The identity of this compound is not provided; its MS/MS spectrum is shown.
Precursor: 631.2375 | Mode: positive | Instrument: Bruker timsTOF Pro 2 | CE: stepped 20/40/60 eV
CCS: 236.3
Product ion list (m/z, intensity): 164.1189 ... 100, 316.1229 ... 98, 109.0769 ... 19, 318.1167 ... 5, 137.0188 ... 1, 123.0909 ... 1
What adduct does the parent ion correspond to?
[2M+H]+
Give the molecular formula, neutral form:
C15H17N5OS
Deduced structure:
n1oc(C(C)N2CCc3c(ncn3C)C2)nc1-c1cccs1
Which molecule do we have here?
5-(1-{1-methyl-1H,4H,5H,6H,7H-imidazo[4,5-c]pyridin-5-yl}ethyl)-3-(thiophen-2-yl)-1,2,4-oxadiazole
